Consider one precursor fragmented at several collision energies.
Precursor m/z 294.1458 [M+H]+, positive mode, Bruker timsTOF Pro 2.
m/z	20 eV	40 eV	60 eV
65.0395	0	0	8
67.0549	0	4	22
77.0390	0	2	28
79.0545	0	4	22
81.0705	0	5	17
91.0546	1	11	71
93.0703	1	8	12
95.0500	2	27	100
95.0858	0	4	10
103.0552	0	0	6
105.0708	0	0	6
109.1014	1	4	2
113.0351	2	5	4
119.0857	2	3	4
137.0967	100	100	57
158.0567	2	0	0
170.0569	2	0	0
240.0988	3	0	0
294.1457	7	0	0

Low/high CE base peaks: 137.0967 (C9H13O+) / 95.0500 (C6H7O+).
Which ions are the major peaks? 137.0967 C9H13O+, 95.0500 C6H7O+, 93.0703 C7H9+, 91.0546 C7H7+, 81.0705 C6H9+, 79.0545 C6H7+, 77.0390 C6H5+, 67.0549 C5H7+. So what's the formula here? C14H19N3O4. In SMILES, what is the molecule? Cc1nn(CC(=O)N2CC3(CCCO3)C2C2CC2)c(=O)o1.
